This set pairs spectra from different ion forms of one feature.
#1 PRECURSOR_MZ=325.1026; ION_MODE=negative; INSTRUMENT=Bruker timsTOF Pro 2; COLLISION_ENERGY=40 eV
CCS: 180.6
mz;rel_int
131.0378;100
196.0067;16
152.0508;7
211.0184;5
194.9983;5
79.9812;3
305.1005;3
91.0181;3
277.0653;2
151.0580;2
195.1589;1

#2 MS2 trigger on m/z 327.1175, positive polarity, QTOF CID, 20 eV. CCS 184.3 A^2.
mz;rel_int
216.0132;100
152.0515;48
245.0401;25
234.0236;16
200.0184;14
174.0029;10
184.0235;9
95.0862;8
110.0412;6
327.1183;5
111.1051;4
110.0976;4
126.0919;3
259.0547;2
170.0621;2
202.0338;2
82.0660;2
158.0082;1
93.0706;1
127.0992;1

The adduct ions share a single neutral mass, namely 326.1099 from 325.1026 as [M-H]-; 326.1102 from 327.1175 as [M+H]+.
{"formula": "C15H19FN2O3S", "fragments": "from the [M-H]- precursor, 211.0184 C8H7N2O3S-; 196.0067 C8H6NO3S-; 194.9983 C8H5NO3S-; 131.0378 C8H5NO-; 79.9812 H2NO2S-", "smiles": "CC(=O)Nc1cc(S(=O)(=O)NC2CC2C2CCC2)ccc1F"}
